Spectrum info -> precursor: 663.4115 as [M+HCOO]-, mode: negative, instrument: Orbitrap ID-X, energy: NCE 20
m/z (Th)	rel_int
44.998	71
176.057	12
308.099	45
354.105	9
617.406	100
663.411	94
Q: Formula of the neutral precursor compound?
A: C36H58O8
Q: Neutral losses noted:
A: CH2O2 (formic acid from the adduct) to 617.406
Q: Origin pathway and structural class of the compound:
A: Terpenoids > Triterpenoids
Q: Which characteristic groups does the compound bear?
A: alcohol, glycoside
Q: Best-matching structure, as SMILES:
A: CC1OC(OC2CCC3(C)C(CCC4(C)C3C=CC3=C5CC(C)(C)CCC5(CO)C(O)CC34C)C2(C)CO)C(O)C(O)C1O
Q: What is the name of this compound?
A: Prosapogenin D
